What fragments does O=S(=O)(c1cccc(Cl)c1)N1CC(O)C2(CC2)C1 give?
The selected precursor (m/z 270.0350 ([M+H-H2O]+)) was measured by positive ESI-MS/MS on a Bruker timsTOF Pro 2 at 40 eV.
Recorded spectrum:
74.0151	4	C6H2+
75.0231	13	C6H3+
78.0337	3	C5H4N+
94.0654	20	C6H8N+
111.0001	100	C6H4Cl+
139.0059	5
